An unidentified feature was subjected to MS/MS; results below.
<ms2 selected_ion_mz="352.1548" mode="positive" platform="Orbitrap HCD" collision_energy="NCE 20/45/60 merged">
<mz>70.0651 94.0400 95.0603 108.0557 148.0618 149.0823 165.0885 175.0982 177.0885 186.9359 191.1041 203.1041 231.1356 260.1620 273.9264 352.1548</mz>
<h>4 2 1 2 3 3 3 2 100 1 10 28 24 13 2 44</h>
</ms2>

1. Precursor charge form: [M+H]+
2. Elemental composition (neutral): C14H21N7O2S
3. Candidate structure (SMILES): Cn1c(-c2ccn[nH]2)nnc1N1CCC(N2CCCS2(=O)=O)CC1
